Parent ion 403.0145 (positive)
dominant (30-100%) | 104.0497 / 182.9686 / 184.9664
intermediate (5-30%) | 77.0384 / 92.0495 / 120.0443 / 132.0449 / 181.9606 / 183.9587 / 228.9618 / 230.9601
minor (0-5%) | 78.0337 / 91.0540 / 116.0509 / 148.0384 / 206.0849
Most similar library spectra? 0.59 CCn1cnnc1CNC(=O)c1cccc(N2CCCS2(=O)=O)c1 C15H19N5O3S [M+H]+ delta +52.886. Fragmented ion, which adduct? [M+H]+. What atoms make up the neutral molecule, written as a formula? C15H11BrN6O3. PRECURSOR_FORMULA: C15H12BrN6O3+. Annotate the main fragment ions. 228.9618 C7H6BrN2O2+; 182.9686 C7H6BrN+; 181.9606 C7H5BrN+; 78.0337 C5H4N+; 77.0384 C6H5+. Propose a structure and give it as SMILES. O=C(Cn1nnc(-c2ccccc2)n1)Nc1ccc([N+](=O)[O-])cc1Br. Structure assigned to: N-(2-bromo-4-nitrophenyl)-2-(5-phenyl-2H-1,2,3,4-tetrazol-2-yl)acetamide. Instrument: Bruker timsTOF Pro 2. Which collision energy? 60 eV. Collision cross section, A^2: 192.5.
